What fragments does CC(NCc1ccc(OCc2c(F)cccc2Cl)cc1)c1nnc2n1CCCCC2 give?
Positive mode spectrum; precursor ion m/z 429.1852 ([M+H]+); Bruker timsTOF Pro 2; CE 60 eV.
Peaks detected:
# m/z intensité
143.0060 1.00
138.1029 0.58
96.0562 0.12
83.0482 0.03
CCS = 196.6
